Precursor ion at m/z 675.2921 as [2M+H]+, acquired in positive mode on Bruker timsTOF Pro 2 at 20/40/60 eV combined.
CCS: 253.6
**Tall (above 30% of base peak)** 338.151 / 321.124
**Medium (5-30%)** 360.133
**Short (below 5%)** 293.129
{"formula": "C19H19N3O3", "groups": "amide; benzene ring; pyridine", "name": "3-{[5-(cyclohex-3-ene-1-amido)pyridin-2-yl]oxy}benzamide", "smiles": "c1cc(Oc2cccc(C(N)=O)c2)ncc1NC(=O)C1CC=CCC1"}
